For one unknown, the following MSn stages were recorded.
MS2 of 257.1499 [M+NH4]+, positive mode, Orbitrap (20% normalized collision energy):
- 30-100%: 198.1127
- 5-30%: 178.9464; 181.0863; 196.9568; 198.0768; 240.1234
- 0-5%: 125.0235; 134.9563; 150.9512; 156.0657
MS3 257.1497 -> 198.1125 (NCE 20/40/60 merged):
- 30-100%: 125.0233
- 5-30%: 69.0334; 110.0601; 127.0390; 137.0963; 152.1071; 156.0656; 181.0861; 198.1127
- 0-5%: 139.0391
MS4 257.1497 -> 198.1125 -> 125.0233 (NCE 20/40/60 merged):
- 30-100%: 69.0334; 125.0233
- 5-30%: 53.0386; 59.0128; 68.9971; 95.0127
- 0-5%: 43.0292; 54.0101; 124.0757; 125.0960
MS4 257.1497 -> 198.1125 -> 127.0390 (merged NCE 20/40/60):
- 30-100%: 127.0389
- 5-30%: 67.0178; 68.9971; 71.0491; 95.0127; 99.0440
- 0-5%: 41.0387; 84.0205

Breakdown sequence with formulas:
C12H21N2O4+ -(C2H5NO)-> C10H16NO3+ -(C4H11N)-> C6H5O3+
C12H21N2O4+ -(C2H5NO)-> C10H16NO3+ -(C4H9N)-> C6H7O3+
Formula: C12H17NO4
Smiles: COc1cc(C(NC(C)=O)C(C)C)oc(=O)c1
Name: Campyrone C
Reported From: Aspergillus niger
